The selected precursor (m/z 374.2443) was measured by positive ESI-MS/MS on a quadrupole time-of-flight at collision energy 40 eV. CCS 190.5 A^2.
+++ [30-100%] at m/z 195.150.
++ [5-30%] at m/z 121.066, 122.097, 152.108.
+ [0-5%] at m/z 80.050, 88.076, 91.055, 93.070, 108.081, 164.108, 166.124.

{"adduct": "[M+H]+", "neutral_mass": "373.2365", "formula": "C21H31N3O3", "precursor_ion": "C21H32N3O3+", "fragments": "195.150 C11H19N2O+, 122.097 C8H12N+, 121.066 C8H9O+", "groups": "amide, methoxy, secondary amine, tertiary amine, benzene ring, piperidine, pyrrolidine", "smiles": "C1N(CC(=O)N(C)Cc2ccccc2OC)C2COCC2C12CCNCC2"}
